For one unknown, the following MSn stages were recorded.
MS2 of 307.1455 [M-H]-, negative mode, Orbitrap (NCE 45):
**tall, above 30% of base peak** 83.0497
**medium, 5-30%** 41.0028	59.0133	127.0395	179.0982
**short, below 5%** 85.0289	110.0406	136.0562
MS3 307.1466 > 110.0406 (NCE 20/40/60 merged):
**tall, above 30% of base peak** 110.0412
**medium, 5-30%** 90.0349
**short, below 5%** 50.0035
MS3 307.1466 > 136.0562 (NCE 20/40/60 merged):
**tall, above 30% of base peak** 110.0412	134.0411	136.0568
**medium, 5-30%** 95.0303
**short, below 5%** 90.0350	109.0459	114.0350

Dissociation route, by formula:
C16H20FN2O3- -(C10H15NO3)-> C6H5FN-
C16H20FN2O3- -(C8H13NO3)-> C8H7FN-
1. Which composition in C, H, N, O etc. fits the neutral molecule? C16H21FN2O3
2. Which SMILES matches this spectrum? CC(CC(=O)O)CC(=O)N1CCN(c2ccc(F)cc2)CC1
3. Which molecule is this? 5-[4-(4-fluorophenyl)piperazin-1-yl]-3-methyl-5-oxopentanoic acid
